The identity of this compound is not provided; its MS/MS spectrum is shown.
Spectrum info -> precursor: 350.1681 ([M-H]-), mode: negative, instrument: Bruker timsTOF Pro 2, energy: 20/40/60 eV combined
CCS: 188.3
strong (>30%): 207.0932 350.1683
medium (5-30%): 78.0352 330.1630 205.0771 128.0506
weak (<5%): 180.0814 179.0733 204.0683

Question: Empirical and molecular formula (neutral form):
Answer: C21H22FN3O
Question: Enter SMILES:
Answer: O=C(NCCC1(F)CCC1)c1cc2ccccc2n1Cc1ccncc1
Question: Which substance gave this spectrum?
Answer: N-[2-(1-fluorocyclobutyl)ethyl]-1-[(pyridin-4-yl)methyl]-1H-indole-2-carboxamide
